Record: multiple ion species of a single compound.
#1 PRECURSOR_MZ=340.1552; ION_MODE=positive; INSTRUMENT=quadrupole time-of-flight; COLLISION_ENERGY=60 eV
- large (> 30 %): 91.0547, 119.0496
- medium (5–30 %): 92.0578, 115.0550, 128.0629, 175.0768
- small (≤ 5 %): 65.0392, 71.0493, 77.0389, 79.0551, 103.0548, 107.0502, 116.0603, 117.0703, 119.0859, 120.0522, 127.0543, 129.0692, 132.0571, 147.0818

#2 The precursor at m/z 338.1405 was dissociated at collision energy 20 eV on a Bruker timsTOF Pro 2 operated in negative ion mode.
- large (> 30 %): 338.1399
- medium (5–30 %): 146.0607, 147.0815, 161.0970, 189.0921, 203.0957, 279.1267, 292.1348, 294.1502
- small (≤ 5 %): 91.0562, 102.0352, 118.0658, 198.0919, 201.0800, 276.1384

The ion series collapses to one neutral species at 339.1479 from 340.1552 as [M+H]+, 339.1478 from 338.1405 as [M-H]-.
What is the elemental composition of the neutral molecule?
C20H21NO4
Major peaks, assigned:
from the [M+H]+ precursor, 175.0768 C11H11O2+; 128.0629 C10H8+; 119.0496 C8H7O+; 115.0550 C9H7+; 91.0547 C7H7+
What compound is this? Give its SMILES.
O=C(O)CN(Cc1ccccc1)C(=O)c1cccc(C2CCOC2)c1
